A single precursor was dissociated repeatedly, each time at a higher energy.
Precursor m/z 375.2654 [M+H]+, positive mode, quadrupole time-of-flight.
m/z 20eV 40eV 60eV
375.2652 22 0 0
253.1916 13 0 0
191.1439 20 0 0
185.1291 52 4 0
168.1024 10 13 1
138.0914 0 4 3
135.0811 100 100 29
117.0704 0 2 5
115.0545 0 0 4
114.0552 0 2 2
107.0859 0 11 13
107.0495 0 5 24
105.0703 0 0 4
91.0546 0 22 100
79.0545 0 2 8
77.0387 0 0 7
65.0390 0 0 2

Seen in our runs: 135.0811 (C9H11O+) tops the low-energy scan, 91.0546 (C7H7+) tops the high-energy scan.
Fragments: 253.1916 C14H25N2O2+, 191.1439 C13H19O+, 185.1291 C9H17N2O2+, 168.1024 C9H14NO2+, 135.0811 C9H11O+, 107.0859 C8H11+, 107.0495 C7H7O+, 91.0546 C7H7+
Formula: C22H34N2O3
Smiles: CCOc1ccccc1C(CC(C)C)NC(=O)N1CCC2(CCCOC2)C1
Name: N-[1-(2-ethoxyphenyl)-3-methylbutyl]-7-oxa-2-azaspiro[4.5]decane-2-carboxamide
